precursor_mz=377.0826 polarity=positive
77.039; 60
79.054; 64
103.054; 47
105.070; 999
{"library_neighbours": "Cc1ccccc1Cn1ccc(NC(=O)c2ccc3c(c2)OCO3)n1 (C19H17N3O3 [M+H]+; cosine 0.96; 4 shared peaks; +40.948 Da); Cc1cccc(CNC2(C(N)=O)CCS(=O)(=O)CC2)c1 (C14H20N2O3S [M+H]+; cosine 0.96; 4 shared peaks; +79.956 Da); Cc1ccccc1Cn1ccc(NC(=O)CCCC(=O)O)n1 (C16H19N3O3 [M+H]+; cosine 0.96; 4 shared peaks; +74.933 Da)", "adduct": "[M+H]+", "candidate_formulas": "C9H12F4N6O6 (-0.3 ppm), C19H18Cl2N2O2 (+2.1 ppm), C18H18ClN2O3P (+2.6 ppm), C12H14F2N6O4S (-3.2 ppm), C13H23Cl2FN2O3S (-9.9 ppm); 171 CHNOPSFCl formulas within 10 ppm", "formula": "C19H18Cl2N2O2", "precursor_ion": "C19H19Cl2N2O2+", "fragments": "105.070 C8H9+, 79.054 C6H7+, 77.039 C6H5+", "diagnostic_ions": "77.039 = phenyl", "smiles": "Cc1ccc(CN2CC(C(=O)Nc3ccc(Cl)cc3Cl)CC2=O)cc1", "instrument": "Bruker timsTOF Pro 2", "collision_energy": "stepped 20/40/60 eV", "ccs": "191.9"}
